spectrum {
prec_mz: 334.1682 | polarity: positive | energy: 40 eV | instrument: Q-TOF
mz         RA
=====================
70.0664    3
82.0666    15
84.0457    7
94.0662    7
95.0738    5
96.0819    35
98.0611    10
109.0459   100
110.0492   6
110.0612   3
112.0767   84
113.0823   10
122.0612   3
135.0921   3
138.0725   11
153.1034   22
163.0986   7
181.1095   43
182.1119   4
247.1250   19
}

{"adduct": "[M+H]+", "formula": "C16H20FN5O2", "smiles": "O=C(CN1CCC(O)(Cn2ccnn2)C1)NCc1ccccc1F", "name": "N-[(2-fluorophenyl)methyl]-2-{3-hydroxy-3-[(1H-1,2,3-triazol-1-yl)methyl]pyrrolidin-1-yl}acetamide"}
